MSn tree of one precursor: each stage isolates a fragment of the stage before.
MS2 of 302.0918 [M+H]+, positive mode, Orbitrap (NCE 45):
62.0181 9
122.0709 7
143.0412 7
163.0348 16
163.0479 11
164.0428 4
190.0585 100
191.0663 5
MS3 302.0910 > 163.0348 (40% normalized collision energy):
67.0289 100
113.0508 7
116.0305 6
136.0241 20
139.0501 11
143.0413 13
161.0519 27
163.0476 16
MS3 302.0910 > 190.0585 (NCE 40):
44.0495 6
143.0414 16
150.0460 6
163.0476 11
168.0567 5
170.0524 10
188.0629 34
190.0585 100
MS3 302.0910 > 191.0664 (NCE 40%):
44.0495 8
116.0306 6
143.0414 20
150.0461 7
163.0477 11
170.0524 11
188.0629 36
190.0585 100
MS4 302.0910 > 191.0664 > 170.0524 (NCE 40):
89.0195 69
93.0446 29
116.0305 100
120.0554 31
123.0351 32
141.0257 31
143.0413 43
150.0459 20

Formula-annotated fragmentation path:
C13H12F4N3O+ -(C6H5FO)-> C7H7F3N3+
- What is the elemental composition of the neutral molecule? C13H11F4N3O
- Identify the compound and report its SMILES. Fc1ccc(OCCNc2cc(C(F)(F)F)ncn2)cc1
